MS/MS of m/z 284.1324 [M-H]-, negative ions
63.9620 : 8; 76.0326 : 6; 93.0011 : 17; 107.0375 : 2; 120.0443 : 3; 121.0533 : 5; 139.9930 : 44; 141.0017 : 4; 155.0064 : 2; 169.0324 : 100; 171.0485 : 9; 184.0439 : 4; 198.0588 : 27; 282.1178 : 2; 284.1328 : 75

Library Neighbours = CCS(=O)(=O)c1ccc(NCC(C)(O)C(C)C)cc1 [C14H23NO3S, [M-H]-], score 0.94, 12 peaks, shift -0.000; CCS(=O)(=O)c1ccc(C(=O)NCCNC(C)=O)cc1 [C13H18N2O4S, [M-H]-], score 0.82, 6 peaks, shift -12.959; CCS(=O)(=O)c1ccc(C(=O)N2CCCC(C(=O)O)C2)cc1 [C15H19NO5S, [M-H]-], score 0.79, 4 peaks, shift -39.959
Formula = C14H23NO3S
Precursor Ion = C14H22NO3S-
Rdbe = 4
Smiles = CCS(=O)(=O)c1ccc(NCC(O)C(C)(C)C)cc1
Instrument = Bruker timsTOF Pro 2
Collision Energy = 20/40/60 eV combined
Ccs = 172.4
